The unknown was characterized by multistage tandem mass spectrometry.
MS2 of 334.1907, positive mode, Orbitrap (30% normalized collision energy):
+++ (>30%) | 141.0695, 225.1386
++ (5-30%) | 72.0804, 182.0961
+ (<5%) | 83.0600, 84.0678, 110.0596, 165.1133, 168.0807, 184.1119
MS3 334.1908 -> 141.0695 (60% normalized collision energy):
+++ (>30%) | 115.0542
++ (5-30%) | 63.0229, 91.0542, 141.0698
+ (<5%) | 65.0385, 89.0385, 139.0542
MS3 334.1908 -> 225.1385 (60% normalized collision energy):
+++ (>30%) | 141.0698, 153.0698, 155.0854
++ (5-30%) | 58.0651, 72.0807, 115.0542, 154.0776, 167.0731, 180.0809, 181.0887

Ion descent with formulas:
C21H24N3O+ -(C10H15N3O)-> C11H9+
C21H24N3O+ -(C6H7NO)-> C15H17N2+
adduct	[M+H]+
formula	C21H23N3O
name	N-[(E)-1-(2-furyl)ethylidene]-4-(1-naphthylmethyl)-1-piperazinamine
smiles	CC(=NN1CCN(Cc2cccc3ccccc23)CC1)c1ccco1
